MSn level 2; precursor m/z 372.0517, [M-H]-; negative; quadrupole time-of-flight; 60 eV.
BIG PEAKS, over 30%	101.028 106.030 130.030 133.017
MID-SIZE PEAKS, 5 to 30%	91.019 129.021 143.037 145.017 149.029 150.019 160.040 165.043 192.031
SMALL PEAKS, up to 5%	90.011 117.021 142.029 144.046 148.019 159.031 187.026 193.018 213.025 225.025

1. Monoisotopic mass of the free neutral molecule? 373.0596
2. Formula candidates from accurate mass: C16H14F3NO4S (-1.6 ppm), C12H17ClFNO9 (+3.7 ppm), C13H18ClF2NO5S (+7.4 ppm); 145 CHNOPSFCl formulas within 10 ppm
3. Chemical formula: C16H14F3NO4S
4. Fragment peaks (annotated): 192.031 C9H6NO4-; 165.043 C8H7NO3-; 160.040 C9H6NO2-; 145.017 C8H3NO2-; 130.030 C8H4NO-; 101.028 C7H3N-
5. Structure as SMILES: COC(=O)c1ccc(NC(=O)Cc2ccsc2)c(OCC(F)(F)F)c1
6. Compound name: methyl 4-[2-(thiophen-3-yl)acetamido]-3-(2,2,2-trifluoroethoxy)benzoate
